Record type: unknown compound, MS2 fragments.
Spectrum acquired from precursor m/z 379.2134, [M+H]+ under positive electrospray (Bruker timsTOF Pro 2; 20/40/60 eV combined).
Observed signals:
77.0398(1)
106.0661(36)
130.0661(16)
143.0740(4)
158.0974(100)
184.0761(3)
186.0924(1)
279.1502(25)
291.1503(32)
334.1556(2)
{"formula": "C22H26N4O2", "smiles": "c1(CC(=O)Nc2ccc(CNC(=O)NCC)cc2)cn(CC)c2ccccc12", "name": "2-(1-ethyl-1H-indol-3-yl)-N-(4-{[(ethylcarbamoyl)amino]methyl}phenyl)acetamide"}
